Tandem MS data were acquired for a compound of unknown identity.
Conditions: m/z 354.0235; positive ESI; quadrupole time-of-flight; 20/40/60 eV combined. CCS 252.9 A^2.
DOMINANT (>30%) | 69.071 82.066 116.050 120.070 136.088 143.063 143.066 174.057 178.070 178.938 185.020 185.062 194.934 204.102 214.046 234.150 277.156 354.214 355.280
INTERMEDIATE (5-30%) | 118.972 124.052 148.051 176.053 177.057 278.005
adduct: [M+H]+
precursor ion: C12H17ClNO5S2+
fragments: 278.005 C10H13ClNO2S2+; 194.934 C5H4ClO2S2+; 178.938 C5H4ClOS2+; 82.066 C5H8N+; 69.071 C5H9+
formula: C12H16ClNO5S2
smiles: Cc1cc(S(=O)(=O)NCC2(C(=O)O)CCOCC2)sc1Cl
